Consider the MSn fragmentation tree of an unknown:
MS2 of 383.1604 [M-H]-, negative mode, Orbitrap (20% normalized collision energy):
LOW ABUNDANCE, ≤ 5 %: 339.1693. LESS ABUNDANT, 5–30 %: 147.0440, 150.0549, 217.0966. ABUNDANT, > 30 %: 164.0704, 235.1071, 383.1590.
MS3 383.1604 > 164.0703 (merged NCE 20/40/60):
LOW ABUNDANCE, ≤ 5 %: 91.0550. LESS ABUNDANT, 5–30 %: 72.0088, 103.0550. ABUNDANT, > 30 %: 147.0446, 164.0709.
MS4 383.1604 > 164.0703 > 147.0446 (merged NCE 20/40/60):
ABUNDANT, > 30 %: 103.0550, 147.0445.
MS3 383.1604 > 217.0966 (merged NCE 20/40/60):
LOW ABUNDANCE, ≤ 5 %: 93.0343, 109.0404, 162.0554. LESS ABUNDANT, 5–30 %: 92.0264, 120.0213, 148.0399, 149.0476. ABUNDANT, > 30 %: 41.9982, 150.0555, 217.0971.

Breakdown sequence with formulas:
C21H23N2O5- -(C9H10O3)-> C12H13N2O2-
{"formula": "C21H24N2O5", "smiles": "COc1ccc(C(=O)NCCCC(=O)NC(Cc2ccccc2)C(=O)O)cc1"}
